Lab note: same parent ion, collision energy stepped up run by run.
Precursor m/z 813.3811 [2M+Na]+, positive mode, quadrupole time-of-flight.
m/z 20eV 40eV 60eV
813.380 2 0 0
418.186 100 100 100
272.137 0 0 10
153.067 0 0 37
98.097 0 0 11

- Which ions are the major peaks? 418.186 C21H25N5NaO3+; 272.137 C13H19N3NaO2+; 98.097 C6H12N+
- Empirical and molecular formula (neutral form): C21H25N5O3
- 2D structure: Cc1noc(CCCC(=O)N2CCCCCC2c2noc(-c3ccccc3)n2)n1
